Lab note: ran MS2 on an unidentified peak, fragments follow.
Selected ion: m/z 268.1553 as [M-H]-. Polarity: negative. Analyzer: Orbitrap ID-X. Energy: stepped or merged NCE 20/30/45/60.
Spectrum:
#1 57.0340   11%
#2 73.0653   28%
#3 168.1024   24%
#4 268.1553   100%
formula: C14H23NO4
smiles: C=CCC1(C(=O)O)CCN(C(=O)OC(C)(C)C)CC1
